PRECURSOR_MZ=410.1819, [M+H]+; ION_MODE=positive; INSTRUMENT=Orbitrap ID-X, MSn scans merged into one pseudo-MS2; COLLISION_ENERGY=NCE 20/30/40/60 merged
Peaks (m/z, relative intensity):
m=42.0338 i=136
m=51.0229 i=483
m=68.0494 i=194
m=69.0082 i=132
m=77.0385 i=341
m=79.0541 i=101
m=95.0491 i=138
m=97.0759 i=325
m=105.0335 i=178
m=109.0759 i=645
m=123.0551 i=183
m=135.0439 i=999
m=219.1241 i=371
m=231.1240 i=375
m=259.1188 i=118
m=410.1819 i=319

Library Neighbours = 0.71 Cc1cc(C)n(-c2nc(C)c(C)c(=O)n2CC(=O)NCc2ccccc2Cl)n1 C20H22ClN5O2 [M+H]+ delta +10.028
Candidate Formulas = C21H23N5O4 (-0.9 ppm), C16H32ClN5OS2 (+2.3 ppm), C15H28ClN5O6 (+4.4 ppm); 55 CHNOPSFCl formulas within 5 ppm
Formula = C21H23N5O4
Fragments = 231.1240 C12H15N4O+; 135.0439 C8H7O2+; 109.0759 C6H9N2+
Diagnostic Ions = 135.0439 = methylenedioxybenzyl or methoxybenzoyl; 77.0385 = phenyl
Smiles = Cc1cc(C)n(-c2nc(C)c(C)c(=O)n2CC(=O)NCc2ccc3c(c2)OCO3)n1
